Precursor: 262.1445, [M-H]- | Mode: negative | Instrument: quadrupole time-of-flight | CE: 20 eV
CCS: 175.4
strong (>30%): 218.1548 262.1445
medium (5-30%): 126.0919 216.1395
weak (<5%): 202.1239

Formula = C15H21NO3
Smiles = O=C(O)C1(C(=O)N2CCCC3(CC=CCC3)C2)CC1
